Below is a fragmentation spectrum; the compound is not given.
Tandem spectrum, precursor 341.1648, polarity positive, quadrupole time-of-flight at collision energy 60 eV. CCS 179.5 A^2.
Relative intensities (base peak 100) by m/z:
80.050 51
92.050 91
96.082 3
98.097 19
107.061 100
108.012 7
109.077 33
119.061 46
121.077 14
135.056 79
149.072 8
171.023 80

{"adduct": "[M+H]+", "neutral_mass": "340.1569", "precursor_ion": "C15H25N4O3S+", "fragments": "135.056 C7H7N2O+, 107.061 C6H7N2+, 92.050 C6H6N+", "formula": "C15H24N4O3S", "rdbe": "6", "groups": "amide, sulfonamide, pyridine, piperidine", "smiles": "O=S(=O)(N(C)CC(=O)Nc1cccc(C)n1)N1CCCCC1C"}
